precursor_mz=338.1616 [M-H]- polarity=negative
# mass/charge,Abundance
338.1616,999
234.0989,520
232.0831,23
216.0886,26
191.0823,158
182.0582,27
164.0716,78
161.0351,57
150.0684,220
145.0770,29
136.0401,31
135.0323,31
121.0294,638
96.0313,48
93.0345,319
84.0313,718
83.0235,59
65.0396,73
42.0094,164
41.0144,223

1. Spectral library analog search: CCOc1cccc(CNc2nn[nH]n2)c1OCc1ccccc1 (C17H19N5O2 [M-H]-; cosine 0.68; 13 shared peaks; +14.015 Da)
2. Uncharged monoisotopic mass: 339.1695
3. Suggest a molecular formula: C18H21N5O2
4. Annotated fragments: 234.0989 C10H12N5O2-; 164.0716 C9H10NO2-; 84.0313 CH2N5-
5. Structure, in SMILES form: CCOc1cccc(CNc2nn[nH]n2)c1OCc1ccc(C)cc1
6. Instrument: Orbitrap ID-X, MSn scans merged into one pseudo-MS2
7. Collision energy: merged NCE 20/30/40/60
